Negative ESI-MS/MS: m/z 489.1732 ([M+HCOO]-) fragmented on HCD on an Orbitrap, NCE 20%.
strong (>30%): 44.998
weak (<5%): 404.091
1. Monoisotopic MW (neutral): 444.1744
2. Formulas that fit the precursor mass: C15H31Cl2FN8S (-0.8 ppm), C21H25FN6O2S (+1.4 ppm), C19H30FN4O3PS (-2.3 ppm), C28H25FO4 (+2.9 ppm); 104 CHNOPSFCl formulas within 5 ppm
3. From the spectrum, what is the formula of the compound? C21H25FN6O2S
4. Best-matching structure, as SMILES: CCn1nc(C)c(S(=O)(=O)N(C)C2CN(c3ccc(-c4ccc(F)cc4)nn3)C2)c1C
